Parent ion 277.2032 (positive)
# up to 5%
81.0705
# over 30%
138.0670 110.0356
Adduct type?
[M+H]+
State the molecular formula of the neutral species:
C15H24N4O
SMILES:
Cc1nn(CC)nc1C(=O)N1CCC(C)C2(CCC2)C1
Which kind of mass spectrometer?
Bruker timsTOF Pro 2
Energy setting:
40 eV
CCS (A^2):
165.6
